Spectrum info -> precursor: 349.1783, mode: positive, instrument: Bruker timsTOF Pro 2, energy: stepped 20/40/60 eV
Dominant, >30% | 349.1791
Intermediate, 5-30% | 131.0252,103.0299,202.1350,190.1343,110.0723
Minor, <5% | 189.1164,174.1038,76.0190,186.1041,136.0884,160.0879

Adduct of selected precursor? [M+H]+. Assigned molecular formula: C19H20N6O. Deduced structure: c1(C2CC2)n[nH]c(C2CN(C(=O)c3cnccc3C#N)CC2C2CC2)n1.
